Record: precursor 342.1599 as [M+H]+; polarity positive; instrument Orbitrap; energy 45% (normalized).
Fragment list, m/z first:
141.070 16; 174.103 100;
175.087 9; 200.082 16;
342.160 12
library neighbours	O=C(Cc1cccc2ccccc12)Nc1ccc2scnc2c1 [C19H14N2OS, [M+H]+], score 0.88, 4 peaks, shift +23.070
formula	C22H19N3O
fragments	200.082 C11H10N3O+; 174.103 C10H12N3+; 141.070 C11H9+
smiles	c1ccc2cccc(CC(=O)Nc3ccc4nc(C)c(C)nc4c3)c2c1
